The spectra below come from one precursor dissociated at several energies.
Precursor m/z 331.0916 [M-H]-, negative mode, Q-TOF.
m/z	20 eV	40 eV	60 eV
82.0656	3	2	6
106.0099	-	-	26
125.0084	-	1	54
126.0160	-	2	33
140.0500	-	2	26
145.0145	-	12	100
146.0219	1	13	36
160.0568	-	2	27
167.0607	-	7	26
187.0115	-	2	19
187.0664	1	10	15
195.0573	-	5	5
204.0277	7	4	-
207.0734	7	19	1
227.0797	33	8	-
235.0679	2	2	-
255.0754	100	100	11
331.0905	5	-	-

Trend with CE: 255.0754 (C12H10F3N2O-) dominant early, 145.0145 (C6H2F3N-) dominant late.
Fragments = 255.0754 C12H10F3N2O-, 227.0797 C11H10F3N2-, 146.0219 C6H3F3N-, 145.0145 C6H2F3N-, 126.0160 C6H2F2N-, 125.0084 C6HF2N-, 106.0099 C6HFN-
Formula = C14H15F3N2O4
Smiles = COCC1(C(=O)O)CCCN1C(=O)c1ccc(C(F)(F)F)cn1
